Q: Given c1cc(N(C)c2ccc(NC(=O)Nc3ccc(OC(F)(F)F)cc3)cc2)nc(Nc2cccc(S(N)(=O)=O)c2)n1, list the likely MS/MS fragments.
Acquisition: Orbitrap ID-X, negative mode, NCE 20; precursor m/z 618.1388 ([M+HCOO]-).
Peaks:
41.0139 [2] (CHN2-)
369.1118 [100]
395.0913 [51]
572.1314 [14] (C25H21F3N7O4S-)
